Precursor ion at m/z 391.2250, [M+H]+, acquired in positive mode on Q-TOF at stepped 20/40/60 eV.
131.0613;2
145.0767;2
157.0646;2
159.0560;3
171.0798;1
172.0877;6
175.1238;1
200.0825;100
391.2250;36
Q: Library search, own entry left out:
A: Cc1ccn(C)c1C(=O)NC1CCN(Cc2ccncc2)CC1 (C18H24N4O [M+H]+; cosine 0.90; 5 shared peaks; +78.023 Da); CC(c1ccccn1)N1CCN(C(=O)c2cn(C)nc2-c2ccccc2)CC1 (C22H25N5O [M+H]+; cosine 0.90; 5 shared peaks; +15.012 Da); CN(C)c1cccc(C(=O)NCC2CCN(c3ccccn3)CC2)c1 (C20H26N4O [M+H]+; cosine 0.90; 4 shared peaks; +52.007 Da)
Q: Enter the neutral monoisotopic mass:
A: 390.2168
Q: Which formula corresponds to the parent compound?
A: C22H26N6O
Q: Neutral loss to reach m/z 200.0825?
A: C11H17N3
Q: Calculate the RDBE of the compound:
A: 13
Q: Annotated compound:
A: 2,5-dimethyl-1-(pyrazin-2-yl)-N-{1-[(pyridin-2-yl)methyl]piperidin-4-yl}-1H-pyrrole-3-carboxamide
Q: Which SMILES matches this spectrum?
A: n1ccncc1-n1c(C)cc(C(=O)NC2CCN(Cc3ccccn3)CC2)c1C
